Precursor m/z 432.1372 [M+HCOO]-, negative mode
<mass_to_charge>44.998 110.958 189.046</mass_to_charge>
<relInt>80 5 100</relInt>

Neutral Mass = 387.1383
Candidate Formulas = C23H18FN3O2 (+1.8 ppm), C13H24F6NO3P (-2.1 ppm), C14H24ClF6NO2 (-2.5 ppm); 58 CHNOPSFCl formulas within 5 ppm
Formula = C23H18FN3O2
Smiles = O=C(NCCOc1ccc(-c2ccc(F)cc2)nn1)c1ccc2ccccc2c1
Instrument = Orbitrap ID-X
Collision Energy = stepped or merged NCE 15/20/60
